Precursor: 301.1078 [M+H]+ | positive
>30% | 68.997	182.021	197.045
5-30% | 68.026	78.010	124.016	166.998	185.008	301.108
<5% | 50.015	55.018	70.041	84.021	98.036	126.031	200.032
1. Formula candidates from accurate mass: C9H18ClFN4O4 (+1.5 ppm), C17H16O5 (+2.5 ppm), C11H9FN10 (+3.2 ppm); 20 CHNOPSFCl formulas within 5 ppm
2. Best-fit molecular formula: C17H16O5
3. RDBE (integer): 10
4. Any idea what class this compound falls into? Cinnamylphenols
5. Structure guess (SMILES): Oc1cc(OC)c(C(=O)C=Cc2ccccc2)c(OC)c1O
6. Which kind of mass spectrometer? Orbitrap ID-X, MSn scans merged into one pseudo-MS2
7. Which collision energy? stepped or merged NCE 20/30/40/60
